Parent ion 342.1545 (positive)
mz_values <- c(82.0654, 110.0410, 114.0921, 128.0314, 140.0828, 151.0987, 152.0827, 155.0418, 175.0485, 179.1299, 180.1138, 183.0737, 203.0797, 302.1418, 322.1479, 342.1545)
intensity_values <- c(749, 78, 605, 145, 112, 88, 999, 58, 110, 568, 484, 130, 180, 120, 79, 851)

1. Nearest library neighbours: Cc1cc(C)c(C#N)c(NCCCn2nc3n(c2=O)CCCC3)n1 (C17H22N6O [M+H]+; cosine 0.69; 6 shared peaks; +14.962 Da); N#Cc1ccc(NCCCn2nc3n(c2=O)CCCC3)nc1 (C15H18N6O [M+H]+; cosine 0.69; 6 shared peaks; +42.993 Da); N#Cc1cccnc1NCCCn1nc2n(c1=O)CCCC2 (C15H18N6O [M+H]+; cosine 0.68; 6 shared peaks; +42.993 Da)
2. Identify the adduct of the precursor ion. [M+H]+
3. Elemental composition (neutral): C15H18F3N5O
4. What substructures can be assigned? pyridine, trifluoromethyl
5. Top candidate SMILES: O=c1n(CCCNc2ncccc2C(F)(F)F)nc2n1CCCC2
6. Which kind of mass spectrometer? Bruker timsTOF Pro 2
7. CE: stepped 20/40/60 eV
8. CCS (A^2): 173.7
